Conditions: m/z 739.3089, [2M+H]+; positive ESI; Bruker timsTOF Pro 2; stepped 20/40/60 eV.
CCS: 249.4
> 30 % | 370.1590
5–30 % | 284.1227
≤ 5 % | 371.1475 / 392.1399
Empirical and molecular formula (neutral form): C20H23N3O2S
Annotated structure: CC1CN(C(=O)c2csc(C3CCCCC3)n2)c2ccccc2NC1=O
Record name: 5-(2-cyclohexyl-1,3-thiazole-4-carbonyl)-3-methyl-2,3,4,5-tetrahydro-1H-1,5-benzodiazepin-2-one
